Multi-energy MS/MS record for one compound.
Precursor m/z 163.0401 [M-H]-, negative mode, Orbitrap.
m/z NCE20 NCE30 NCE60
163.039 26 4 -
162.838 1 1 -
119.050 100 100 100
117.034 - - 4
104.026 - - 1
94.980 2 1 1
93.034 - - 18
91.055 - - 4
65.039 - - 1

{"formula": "C9H8O3", "class": "Cinnamic acids and derivatives / Hydroxycinnamic acids and derivatives", "name": "p-coumaric acid", "smiles": "O=C(O)C=Cc1ccc(O)cc1"}
